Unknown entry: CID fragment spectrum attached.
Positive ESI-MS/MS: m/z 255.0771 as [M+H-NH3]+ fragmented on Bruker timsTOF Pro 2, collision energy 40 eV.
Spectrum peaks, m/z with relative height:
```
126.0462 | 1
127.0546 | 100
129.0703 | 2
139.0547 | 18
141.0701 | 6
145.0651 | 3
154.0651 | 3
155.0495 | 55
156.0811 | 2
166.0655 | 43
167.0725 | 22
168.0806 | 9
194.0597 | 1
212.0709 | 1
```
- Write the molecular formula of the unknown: C14H13N3O3
- Give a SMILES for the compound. NC(=O)C(NC(=O)c1ccc2ccccc2c1)C(N)=O
